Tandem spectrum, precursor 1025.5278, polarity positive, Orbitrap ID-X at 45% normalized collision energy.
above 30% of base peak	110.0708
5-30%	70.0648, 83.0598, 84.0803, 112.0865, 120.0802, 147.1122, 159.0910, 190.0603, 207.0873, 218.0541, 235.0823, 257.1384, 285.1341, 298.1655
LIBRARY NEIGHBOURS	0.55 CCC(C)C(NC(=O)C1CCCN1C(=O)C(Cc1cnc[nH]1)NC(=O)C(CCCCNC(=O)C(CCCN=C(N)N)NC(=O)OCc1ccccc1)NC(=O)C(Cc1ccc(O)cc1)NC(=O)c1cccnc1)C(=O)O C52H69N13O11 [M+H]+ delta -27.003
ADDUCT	[M+H]+
NEUTRAL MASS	1024.5243
FORMULA	C50H68N14O10
FRAGMENTS	120.0802 C8H10N+; 110.0708 C5H8N3+; 83.0598 C4H7N2+
SMILES	CCCCC(NC(C)=O)C(=O)NC1CC(=O)NCCCCC(C(=O)O)NC(=O)C(Cc2c[nH]c3ccccc23)NC(=O)C(CCCN=C(N)N)NC(=O)C(Cc2ccccc2)NC(=O)C(Cc2cnc[nH]2)NC1=O
NAME	Bremelanotide
